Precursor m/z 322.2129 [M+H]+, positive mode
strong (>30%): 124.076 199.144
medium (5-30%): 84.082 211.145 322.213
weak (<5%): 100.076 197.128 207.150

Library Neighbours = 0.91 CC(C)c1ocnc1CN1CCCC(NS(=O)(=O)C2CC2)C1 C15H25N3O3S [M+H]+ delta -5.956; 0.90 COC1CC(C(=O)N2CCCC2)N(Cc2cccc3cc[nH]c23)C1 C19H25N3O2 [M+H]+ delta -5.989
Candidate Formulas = C17H27N3O3 (+1.2 ppm), C17H30ClF2N (+6.7 ppm), C15H26F3N3O (+8.8 ppm), C13H23N9O (+9.5 ppm); 15 CHNOPSFCl formulas within 10 ppm
Formula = C17H27N3O3
Fragments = 211.145 C11H19N2O2+, 199.144 C10H19N2O2+, 124.076 C7H10NO+, 100.076 C5H10NO+, 84.082 C5H10N+
Rdbe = 6
Name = 4-{1-[(2-ethyl-4-methyl-1,3-oxazol-5-yl)methyl]piperidine-2-carbonyl}morpholine
Smiles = CCc1nc(C)c(CN2CCCCC2C(=O)N2CCOCC2)o1
Instrument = Bruker timsTOF Pro 2
Collision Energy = 20 eV
Ccs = 178.1
